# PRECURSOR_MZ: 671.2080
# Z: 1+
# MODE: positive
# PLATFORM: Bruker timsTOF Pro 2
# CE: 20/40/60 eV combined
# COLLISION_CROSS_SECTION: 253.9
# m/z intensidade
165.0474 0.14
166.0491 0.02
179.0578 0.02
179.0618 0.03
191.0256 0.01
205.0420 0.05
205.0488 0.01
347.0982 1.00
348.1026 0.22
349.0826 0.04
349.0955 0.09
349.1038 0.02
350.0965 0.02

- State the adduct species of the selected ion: [2M+Na]+
- Formula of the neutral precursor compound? C14H20N4OS2
- Product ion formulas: 205.0420 C10H9N2OS+, 165.0474 C8H9N2S+
- Identify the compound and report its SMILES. CCC(NC(=O)NCC(C)c1nccs1)c1nc(C)cs1
